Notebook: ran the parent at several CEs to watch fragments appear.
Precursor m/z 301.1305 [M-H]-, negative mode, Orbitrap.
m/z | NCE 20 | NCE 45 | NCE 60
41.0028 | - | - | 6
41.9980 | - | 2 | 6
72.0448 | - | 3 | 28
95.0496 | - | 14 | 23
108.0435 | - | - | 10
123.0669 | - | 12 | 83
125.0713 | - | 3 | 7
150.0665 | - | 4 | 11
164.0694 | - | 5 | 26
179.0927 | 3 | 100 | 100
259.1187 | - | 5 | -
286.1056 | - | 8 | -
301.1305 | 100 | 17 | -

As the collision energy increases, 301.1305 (C15H17N4O3-) gives way to 179.0927 (C8H11N4O-) as the dominant ion.
Assigned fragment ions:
179.0927 C8H11N4O-, 164.0694 C7H8N4O-, 150.0665 C7H8N3O-, 123.0669 C5H7N4-, 95.0496 C6H7O-, 72.0448 C3H6NO-
What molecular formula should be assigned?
C15H18N4O3
Identify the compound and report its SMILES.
Cc1cc(C(=O)Nc2nn(C)c3c2CC(C)C(=O)N3)c(C)o1
